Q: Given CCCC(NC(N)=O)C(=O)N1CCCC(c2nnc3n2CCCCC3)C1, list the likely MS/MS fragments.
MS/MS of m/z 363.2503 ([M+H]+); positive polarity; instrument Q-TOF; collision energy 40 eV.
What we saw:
* 152.119;41 <C8H14N3+>
* 164.119;109 <C9H14N3+>
* 192.151;204 <C11H18N3+>
* 219.161;65 <C12H19N4+>
* 221.177;1000 <C12H21N4+>
* 302.235;47 <C17H28N5+>
* 328.214;97 <C18H26N5O+>
* 346.224;261 <C18H28N5O2+>
CCS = 189.0
